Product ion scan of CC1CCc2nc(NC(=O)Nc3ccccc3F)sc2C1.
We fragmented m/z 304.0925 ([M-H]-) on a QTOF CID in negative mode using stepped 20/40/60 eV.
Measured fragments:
strong (>30%): 167.065 [C8H11N2S-] 110.042 [C6H5FN-]
medium (5-30%): 90.036
weak (<5%): 140.054 [C7H10NS-] 304.094 [C15H15FN3OS-]
